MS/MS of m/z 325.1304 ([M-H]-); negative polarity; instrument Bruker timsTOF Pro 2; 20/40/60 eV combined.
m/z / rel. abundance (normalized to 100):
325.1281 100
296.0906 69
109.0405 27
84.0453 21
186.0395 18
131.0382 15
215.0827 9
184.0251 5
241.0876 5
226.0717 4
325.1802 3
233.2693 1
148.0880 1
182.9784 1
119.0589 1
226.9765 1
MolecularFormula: C17H18N4O3
Ion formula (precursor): C17H17N4O3-
Fragment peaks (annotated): 296.0906 C15H12N4O3-; 215.0827 C12H11N2O2-; 109.0405 C5H5N2O-
What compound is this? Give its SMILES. CCOc1ccc2cc(C(=O)NCc3nnc(C4CC4)o3)[nH]c2c1
